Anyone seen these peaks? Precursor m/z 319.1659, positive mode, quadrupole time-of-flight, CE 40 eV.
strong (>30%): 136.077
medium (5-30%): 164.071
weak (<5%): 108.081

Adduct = [M+H]+
Formula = C17H22N2O4
Precursor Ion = C17H23N2O4+
Fragments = 164.071 C9H10NO2+, 136.077 C8H10NO+, 108.081 C7H10N+
Groups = carboxylic acid; amide; pyridine
Smiles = Cc1cc(C)c(CC(=O)NC2CC3CC(C(=O)O)CC32)c(=O)[nH]1
